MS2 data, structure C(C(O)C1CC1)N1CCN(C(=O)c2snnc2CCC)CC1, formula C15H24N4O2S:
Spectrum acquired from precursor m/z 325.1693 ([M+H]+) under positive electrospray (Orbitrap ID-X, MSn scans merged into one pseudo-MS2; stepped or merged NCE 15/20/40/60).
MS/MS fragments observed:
over 30%: 169.1336, 279.1528, 297.1634. 5 to 30%: 65.0385, 83.0603, 84.0681, 127.0211, 151.1229, 153.1386, 168.0842, 196.0792, 325.1694.
